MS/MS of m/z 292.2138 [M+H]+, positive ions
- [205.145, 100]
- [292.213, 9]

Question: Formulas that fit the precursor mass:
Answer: C15H25N5O (+2.1 ppm), C13H30N3O2P (-3.6 ppm), C15H33NS2 (+3.7 ppm), C14H29NO5 (+6.7 ppm), C12H29N5OS (-9.5 ppm); 7 CHNOPSFCl formulas within 10 ppm
Question: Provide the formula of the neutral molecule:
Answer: C15H25N5O
Question: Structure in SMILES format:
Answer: CCNC(=O)CC1CCCCN1Cc1nc(C2CC2)n[nH]1
Question: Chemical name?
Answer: 2-{1-[(3-cyclopropyl-1H-1,2,4-triazol-5-yl)methyl]piperidin-2-yl}-N-ethylacetamide
Question: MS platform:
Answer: Bruker timsTOF Pro 2
Question: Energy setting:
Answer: 20 eV
Question: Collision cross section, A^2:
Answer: 173.2
